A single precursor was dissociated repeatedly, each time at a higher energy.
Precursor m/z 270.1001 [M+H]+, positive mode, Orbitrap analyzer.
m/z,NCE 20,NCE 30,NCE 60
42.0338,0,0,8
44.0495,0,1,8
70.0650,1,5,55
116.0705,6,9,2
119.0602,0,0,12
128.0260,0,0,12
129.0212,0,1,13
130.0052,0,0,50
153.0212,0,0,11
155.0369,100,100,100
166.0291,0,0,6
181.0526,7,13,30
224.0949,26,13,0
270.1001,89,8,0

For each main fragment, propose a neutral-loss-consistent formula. 224.0949 C11H15ClN3+; 181.0526 C9H10ClN2+; 155.0369 C7H8ClN2+; 153.0212 C7H6ClN2+; 129.0212 C5H6ClN2+; 119.0602 C7H7N2+; 70.0650 C4H8N+
Deduce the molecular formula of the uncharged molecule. C12H16ClN3O2
Identify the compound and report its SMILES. CC(C(=O)O)N1CCN(c2ccc(Cl)cn2)CC1
Library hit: 2-[4-(5-chloropyridin-2-yl)piperazin-1-yl]propanoic acid
